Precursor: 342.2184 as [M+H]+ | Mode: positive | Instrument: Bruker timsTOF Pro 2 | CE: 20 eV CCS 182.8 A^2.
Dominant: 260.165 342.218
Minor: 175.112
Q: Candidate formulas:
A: C20H27N3O2 (+2.3 ppm), C12H32ClN7S (-5.0 ppm), C13H32FN5S2 (+8.2 ppm), C13H32N3O5P (+9.3 ppm), C25H27N (-9.5 ppm); 29 CHNOPSFCl formulas within 10 ppm
Q: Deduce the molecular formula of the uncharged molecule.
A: C20H27N3O2
Q: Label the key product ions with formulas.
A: 260.165 C16H22NO2+
Q: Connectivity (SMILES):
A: COc1ccc(C2(C(=O)NCCCn3ccnc3C)CCCC2)cc1
